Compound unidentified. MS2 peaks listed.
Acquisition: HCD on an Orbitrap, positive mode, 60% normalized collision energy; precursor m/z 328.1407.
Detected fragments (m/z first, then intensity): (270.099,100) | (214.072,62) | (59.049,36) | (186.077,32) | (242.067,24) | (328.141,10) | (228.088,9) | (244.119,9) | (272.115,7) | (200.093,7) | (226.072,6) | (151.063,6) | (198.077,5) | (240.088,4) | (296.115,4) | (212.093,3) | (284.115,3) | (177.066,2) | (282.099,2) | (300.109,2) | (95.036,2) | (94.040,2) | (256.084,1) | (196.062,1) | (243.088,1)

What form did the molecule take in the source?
[M+H]+
What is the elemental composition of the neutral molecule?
C16H17N5O3
Suggested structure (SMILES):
C1COc2cc(Nc3ncnc4c3ncn4CCOC)ccc2O1
